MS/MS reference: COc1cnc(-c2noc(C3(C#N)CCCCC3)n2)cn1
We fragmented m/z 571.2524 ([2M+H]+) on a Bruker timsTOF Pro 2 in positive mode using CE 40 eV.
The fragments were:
# mid-size peaks, 5-30%
151.063	81.071
# big peaks, above 30% of base peak
286.130	108.082
